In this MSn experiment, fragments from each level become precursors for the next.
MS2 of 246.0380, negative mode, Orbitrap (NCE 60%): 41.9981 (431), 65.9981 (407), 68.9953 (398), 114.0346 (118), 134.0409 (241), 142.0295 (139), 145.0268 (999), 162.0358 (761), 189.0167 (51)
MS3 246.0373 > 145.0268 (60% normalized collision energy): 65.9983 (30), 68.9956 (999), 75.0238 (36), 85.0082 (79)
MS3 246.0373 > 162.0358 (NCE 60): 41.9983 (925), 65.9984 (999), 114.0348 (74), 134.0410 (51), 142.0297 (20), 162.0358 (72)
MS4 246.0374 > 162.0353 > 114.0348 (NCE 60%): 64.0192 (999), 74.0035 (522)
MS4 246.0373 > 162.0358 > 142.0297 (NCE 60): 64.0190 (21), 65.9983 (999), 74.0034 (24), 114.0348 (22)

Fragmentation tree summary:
C10H7F3NO3- -(C3H3NO3)-> C7H4F3-
C10H7F3NO3- -(CH2F2O2)-> C9H5FNO- -(CHFO)-> C8H4N-
C10H7F3NO3- -(CH2F2O2)-> C9H5FNO- -(FH)-> C9H4NO-
1. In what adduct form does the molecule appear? [M-H]-
2. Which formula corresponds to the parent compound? C10H8F3NO3
3. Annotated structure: O=C(O)CNC(=O)c1ccccc1C(F)(F)F
